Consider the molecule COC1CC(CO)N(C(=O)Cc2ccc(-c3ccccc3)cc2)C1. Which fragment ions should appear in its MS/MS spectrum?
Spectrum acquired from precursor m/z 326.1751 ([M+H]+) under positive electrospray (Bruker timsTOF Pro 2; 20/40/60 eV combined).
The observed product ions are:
80.0499:2 82.0655:10 100.0762:17 114.0916:9 132.1026:83 152.0627:16 165.0706:21 167.0863:100 308.1655:3 326.1755:62
Ion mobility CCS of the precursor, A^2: 183.5
